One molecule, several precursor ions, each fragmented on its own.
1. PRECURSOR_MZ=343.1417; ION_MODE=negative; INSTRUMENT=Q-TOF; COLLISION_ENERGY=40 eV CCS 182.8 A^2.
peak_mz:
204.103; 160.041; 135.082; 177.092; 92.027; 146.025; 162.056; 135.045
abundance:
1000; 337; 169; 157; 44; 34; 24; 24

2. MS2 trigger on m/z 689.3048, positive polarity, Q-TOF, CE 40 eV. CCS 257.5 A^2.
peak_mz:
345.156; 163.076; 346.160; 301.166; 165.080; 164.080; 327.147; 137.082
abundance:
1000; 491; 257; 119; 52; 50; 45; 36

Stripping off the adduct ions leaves 344.1490 from 343.1417 as [M-H]-; 344.1488 from 689.3048 as [2M+H]+.
formula	C17H20N4O4
fragments	from the [M-H]- precursor, 204.103 C12H14NO2-, 177.092 C11H13O2-, 160.041 C9H6NO2-, 135.082 C9H11O-, 92.027 C4H2N3-
smiles	CCCOc1cccc(C(=O)N2Cc3nnc(C)n3CC2C(=O)O)c1
